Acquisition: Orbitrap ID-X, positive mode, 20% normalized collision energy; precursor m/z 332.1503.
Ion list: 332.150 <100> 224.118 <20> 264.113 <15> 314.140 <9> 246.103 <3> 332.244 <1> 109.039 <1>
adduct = [M+H]+
neutral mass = 331.1433
precursor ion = C19H18N5O+
fragments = 314.140 C19H16N5+; 264.113 C16H14N3O+; 224.118 C14H14N3+
neutral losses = H2O (water) to 314.140
formula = C19H17N5O
rdbe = 14
groups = amide, benzene ring, pyridine, imidazole, pyrazole
smiles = Cc1cccn2cc(-c3ccccc3NC(=O)Cn3cccn3)nc12
